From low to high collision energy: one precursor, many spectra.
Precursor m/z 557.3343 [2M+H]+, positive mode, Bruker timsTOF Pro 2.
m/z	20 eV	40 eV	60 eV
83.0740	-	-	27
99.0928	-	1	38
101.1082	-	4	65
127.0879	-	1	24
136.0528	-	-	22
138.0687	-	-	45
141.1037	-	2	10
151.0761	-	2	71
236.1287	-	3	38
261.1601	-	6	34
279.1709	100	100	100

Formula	C15H22N2O3
Smiles	COc1cc(C)ccc1OCC(=O)N1CCCNCC1
